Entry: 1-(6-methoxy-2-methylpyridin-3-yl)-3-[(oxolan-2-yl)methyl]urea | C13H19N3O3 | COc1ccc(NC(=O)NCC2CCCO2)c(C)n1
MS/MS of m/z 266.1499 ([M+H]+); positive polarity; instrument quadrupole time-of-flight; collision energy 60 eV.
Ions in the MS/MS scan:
78.0342 498
95.0611 252
105.0455 649
121.0405 847
122.0481 999
124.0638 256
133.0405 290
150.0432 813
CCS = 160.5
